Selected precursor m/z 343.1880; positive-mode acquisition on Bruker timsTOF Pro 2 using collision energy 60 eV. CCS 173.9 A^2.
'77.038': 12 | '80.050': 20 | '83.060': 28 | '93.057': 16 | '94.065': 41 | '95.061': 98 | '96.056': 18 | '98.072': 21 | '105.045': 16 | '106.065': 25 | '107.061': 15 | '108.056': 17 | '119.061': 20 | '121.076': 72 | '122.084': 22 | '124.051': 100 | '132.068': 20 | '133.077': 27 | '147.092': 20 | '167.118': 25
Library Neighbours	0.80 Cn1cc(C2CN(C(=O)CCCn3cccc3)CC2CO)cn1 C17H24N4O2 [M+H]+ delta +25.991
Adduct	[M+H]+
Formula	C17H22N6O2
Fragments	124.051 C5H6N3O+; 121.076 C7H9N2+; 95.061 C5H7N2+; 94.065 C6H8N+; 83.060 C4H7N2+
Groups	amide, nitrile, pyrazole
Name	(2R,3R)-N-[1-(2-cyanoethyl)-5-methyl-1H-pyrazol-3-yl]-2-(1-methyl-1H-pyrazol-5-yl)oxane-3-carboxamide
Smiles	Cc1cc(NC(=O)C2CCCOC2c2ccnn2C)nn1CCC#N
